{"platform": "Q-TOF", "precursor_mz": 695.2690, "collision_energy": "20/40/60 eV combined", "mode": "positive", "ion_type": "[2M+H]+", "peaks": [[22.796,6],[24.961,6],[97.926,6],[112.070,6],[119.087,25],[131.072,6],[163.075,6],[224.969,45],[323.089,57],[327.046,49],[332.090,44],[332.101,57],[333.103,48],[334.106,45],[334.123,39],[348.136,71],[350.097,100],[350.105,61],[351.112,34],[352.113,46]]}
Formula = C17H21N3O3S
Fragments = 119.087 C9H11+
Smiles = Cc1cccc(C)c1CN(C)C(=O)Nc1cc(S(C)(=O)=O)ccn1
Name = 3-[(2,6-dimethylphenyl)methyl]-1-(4-methanesulfonylpyridin-2-yl)-3-methylurea
